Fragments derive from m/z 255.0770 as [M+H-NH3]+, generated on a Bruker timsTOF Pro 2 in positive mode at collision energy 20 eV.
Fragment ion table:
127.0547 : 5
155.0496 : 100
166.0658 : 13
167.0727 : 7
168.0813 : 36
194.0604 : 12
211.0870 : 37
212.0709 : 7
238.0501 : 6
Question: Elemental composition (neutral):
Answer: C14H13N3O3
Question: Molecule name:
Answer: 2-[(naphthalen-2-yl)formamido]propanediamide
Question: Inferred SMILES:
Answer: NC(=O)C(NC(=O)c1ccc2ccccc2c1)C(N)=O
